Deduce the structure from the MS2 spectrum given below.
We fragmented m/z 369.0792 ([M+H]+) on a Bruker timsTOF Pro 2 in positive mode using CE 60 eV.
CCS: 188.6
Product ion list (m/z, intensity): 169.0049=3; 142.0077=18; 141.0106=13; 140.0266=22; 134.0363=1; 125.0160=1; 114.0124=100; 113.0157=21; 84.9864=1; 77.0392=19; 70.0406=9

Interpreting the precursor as [M+H]+ gives M = 369.0792 - 1.0073, i.e. 368.0719 Da.
Formula: C15H17ClN4O3S, +2.5 ppm, RDBE 9 (one of 170 candidates at 10 ppm).
Major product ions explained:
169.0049 C8H6ClO2+, loss of C7H12N4OS
142.0077 C4H4N3OS+, loss of C11H14ClNO2
141.0106 C7H6ClO+, loss of C8H12N4O2S
140.0266 C7H7ClN+, loss of C8H11N3O3S
114.0124 C3H4N3S+, loss of C12H14ClNO3
113.0157 C6H6Cl+, loss of C9H12N4O3S
77.0392 C6H5+, loss of C9H13ClN4O3S; phenyl
70.0406 C2H4N3+, loss of C13H14ClNO3S
Compound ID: 2-(4-chlorophenyl)-2-(2-{[4-(propan-2-yl)-4H-1,2,4-triazol-3-yl]sulfanyl}acetamido)acetic acid; molecular formula C15H17ClN4O3S; SMILES CC(C)n1cnnc1SCC(=O)NC(C(=O)O)c1ccc(Cl)cc1
